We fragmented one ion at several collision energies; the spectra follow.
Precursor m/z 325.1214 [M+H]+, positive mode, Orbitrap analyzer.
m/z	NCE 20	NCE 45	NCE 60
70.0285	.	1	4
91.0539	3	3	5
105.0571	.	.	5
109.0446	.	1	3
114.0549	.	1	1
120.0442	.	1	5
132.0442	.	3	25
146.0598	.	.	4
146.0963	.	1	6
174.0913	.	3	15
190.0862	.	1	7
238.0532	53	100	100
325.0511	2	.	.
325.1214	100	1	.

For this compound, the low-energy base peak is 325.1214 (C15H21N2O4S+) and the high-energy base peak is 238.0532 (C11H12NO3S+).
Major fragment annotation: 238.0532 C11H12NO3S+; 174.0913 C11H12NO+; 132.0442 C8H6NO+
State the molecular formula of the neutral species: C15H20N2O4S
Tentative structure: O=C(c1ccc(N2CCCCS2(=O)=O)cc1)N1CCOCC1
